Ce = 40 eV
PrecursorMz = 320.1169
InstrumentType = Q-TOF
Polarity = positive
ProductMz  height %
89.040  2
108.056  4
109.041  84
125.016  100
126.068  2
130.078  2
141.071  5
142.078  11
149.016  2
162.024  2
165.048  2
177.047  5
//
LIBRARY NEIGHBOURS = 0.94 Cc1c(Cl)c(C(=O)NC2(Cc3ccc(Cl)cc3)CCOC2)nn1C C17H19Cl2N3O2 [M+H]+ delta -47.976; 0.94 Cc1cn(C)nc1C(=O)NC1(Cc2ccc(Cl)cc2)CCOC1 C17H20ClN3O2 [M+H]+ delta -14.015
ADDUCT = [M+H]+
CANDIDATE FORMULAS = C8H16F3N5O5 (-2.3 ppm), C16H18ClN3O2 (+2.7 ppm), C11H18FN5O3S (-5.7 ppm), C17H21NOS2 (+9.9 ppm); 55 CHNOPSFCl formulas within 10 ppm
FORMULA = C16H18ClN3O2
DIAGNOSTIC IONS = 125.016 = chlorobenzyl
NAME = N-{3-[(4-chlorophenyl)methyl]oxolan-3-yl}-3-methyl-1H-pyrazole-5-carboxamide
SMILES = Cc1cc(C(=O)NC2(Cc3ccc(Cl)cc3)CCOC2)[nH]n1
